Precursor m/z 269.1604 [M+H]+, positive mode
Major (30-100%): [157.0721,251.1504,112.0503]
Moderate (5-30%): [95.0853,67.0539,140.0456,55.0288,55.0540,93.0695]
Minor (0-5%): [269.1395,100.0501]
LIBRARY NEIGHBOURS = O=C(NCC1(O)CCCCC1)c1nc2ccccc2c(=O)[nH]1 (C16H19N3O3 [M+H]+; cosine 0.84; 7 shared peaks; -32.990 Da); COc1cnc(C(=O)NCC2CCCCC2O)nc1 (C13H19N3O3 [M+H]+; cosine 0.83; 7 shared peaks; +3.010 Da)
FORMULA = C12H20N4O3
FRAGMENTS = 251.1504 C12H19N4O2+, 157.0721 C5H9N4O2+, 140.0456 C5H6N3O2+, 112.0503 C4H6N3O+, 95.0853 C7H11+, 93.0695 C7H9+, 67.0539 C5H7+, 55.0540 C4H7+
NEUTRAL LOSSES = H2O (water) to 251.1504
GROUPS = amide; alcohol
SMILES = Cn1cnn(CC(=O)NCC2(O)CCCCC2)c1=O
INSTRUMENT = Orbitrap ID-X
COLLISION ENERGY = merged NCE 15/20/60
